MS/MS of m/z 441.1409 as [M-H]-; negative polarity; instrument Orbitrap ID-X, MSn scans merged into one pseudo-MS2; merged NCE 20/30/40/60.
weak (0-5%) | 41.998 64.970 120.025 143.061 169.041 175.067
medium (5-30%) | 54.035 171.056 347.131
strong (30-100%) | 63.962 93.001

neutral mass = 442.1475
candidate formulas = C16H31ClN4O4S2 (+1.5 ppm), C22H23FN4O3S (+1.6 ppm), C17H30Cl2FN4O2P (+3.2 ppm), C20H20F2N8S (-4.1 ppm), C22H18N8O3 (-4.5 ppm); 130 CHNOPSFCl formulas within 5 ppm
formula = C22H23FN4O3S
smiles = CCS(=O)(=O)N1CCCc2cc(NC(=O)c3cc(-c4ccc(F)cc4)nn3C)ccc21
